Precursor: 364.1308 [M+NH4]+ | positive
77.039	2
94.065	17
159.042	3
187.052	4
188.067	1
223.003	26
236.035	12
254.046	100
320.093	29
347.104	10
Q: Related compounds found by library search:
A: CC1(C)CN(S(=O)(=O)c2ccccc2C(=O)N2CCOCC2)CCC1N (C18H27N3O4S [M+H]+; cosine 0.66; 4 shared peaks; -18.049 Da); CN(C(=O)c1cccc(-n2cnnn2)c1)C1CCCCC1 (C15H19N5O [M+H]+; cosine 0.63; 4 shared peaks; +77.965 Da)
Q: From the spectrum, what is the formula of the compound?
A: C15H17F3N2O2S
Q: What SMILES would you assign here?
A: O=S(=O)(c1ccc(CC(F)(F)F)cc1)N(C)C(C)(C#N)C1CC1
Q: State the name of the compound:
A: N-(1-cyano-1-cyclopropylethyl)-N-methyl-4-(2,2,2-trifluoroethyl)benzene-1-sulfonamide
Q: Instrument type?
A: Bruker timsTOF Pro 2
Q: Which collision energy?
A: 20 eV
Q: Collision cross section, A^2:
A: 186.1
